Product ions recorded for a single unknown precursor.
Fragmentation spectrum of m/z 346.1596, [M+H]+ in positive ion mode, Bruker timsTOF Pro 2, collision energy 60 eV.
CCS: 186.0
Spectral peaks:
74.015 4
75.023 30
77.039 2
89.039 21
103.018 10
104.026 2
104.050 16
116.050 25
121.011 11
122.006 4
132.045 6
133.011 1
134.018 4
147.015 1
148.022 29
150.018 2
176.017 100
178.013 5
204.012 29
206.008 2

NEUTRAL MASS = 345.1511
PRECURSOR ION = C18H24N3O2S+
FRAGMENTS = 204.012 C10H6NO2S+, 176.017 C9H6NOS+, 148.022 C8H6NS+, 116.050 C8H6N+, 104.050 C7H6N+, 103.018 C7H3O+, 89.039 C7H5+, 75.023 C6H3+
DIAGNOSTIC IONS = 77.039 = phenyl
FORMULA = C18H23N3O2S
RDBE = 9
GROUPS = amide, secondary amine, benzene ring, piperidine, thiazole
SMILES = CC(C)NC1CCCN(C(=O)c2cccc(Oc3nccs3)c2)C1
